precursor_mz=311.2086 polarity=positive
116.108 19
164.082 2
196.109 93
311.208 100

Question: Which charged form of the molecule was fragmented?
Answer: [M+H]+
Question: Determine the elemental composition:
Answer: C15H26N4O3
Question: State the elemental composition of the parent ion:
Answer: C15H27N4O3+
Question: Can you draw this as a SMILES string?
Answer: c1(C)c(NC(=O)N2CCCOC(C)C2)c(C)nn1CCOC
Question: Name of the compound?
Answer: N-[1-(2-methoxyethyl)-3,5-dimethyl-1H-pyrazol-4-yl]-2-methyl-1,4-oxazepane-4-carboxamide
Question: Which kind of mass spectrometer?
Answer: Bruker timsTOF Pro 2
Question: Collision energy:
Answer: 20 eV
Question: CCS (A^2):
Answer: 178.7
